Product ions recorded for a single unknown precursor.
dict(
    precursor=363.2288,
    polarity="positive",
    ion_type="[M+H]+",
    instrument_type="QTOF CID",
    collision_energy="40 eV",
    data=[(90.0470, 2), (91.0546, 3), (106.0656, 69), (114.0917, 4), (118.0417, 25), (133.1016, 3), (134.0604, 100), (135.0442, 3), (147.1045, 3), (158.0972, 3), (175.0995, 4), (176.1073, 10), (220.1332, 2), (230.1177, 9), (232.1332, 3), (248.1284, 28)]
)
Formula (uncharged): C20H30N2O4
SMILES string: CC1CN(Cc2ccc(C(=O)NC(C)(C)CCC(=O)O)cc2)CC(C)O1
